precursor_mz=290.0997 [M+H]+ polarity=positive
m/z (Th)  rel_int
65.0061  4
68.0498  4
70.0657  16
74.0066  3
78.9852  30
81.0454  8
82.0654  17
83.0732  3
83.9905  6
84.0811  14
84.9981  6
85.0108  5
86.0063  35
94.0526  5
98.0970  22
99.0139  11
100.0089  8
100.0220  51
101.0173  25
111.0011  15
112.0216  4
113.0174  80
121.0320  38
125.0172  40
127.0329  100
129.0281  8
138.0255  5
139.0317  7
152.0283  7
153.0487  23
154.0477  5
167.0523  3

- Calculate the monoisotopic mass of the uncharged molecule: 289.0919
- Which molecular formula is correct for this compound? C11H19N3O2S2
- Which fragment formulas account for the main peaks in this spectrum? 127.0329 C5H7N2S+; 125.0172 C5H5N2S+; 121.0320 C4H9O2S+; 113.0174 C4H5N2S+; 101.0173 C3H5N2S+; 100.0220 C4H6NS+; 86.0063 C3H4NS+; 78.9852 CH3O2S+
- Assigned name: 1-(3-methanesulfonylpropyl)-4-(1,3-thiazol-2-yl)piperazine
- Which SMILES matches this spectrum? CS(=O)(=O)CCCN1CCN(c2nccs2)CC1
- Instrument: Bruker timsTOF Pro 2
- Energy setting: 60 eV
- Collision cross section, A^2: 161.4
